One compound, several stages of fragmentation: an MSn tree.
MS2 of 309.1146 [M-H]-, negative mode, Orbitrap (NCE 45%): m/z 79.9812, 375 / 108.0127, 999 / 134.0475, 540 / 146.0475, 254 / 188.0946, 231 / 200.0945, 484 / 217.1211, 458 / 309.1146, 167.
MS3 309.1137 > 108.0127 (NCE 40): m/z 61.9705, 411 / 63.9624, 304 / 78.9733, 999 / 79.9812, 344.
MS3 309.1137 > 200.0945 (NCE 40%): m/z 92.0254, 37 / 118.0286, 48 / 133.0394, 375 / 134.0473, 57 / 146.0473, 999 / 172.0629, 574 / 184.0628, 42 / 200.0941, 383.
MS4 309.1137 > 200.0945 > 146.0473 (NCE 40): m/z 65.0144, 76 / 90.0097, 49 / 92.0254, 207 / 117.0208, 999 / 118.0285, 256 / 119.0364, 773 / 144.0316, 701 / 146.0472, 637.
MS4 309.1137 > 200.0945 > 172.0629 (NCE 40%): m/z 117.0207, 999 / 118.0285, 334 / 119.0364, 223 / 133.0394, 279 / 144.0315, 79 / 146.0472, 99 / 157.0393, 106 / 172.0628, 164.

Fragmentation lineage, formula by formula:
C12H17N6O2S- -(C10H11N5)-> C2H6NO2S-
C12H17N6O2S- -(C2H7NO2S)-> C10H10N5- -(C4H6)-> C6H4N5-
C12H17N6O2S- -(C2H7NO2S)-> C10H10N5- -(C2H4)-> C8H6N5-
1. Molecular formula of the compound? C12H18N6O2S
2. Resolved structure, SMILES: CCS(=O)(=O)NC1CCN(c2ncnc3nc[nH]c23)CC1
